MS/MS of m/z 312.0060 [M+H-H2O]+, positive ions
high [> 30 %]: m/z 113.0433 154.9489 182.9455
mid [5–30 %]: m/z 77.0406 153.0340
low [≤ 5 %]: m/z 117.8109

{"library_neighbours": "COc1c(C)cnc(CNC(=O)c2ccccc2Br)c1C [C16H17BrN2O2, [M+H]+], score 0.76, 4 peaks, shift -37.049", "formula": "C13H16BrNO2S", "precursor_ion": "C13H15BrNOS+", "fragments": "182.9455 C7H4BrO+, 154.9489 C6H4Br+, 113.0433 C6H9S+, 77.0406 C3H9S+", "smiles": "C(=O)(NCC1(O)CCSCC1)c1ccccc1Br", "instrument": "Bruker timsTOF Pro 2", "collision_energy": "60 eV", "ccs": "164.3"}
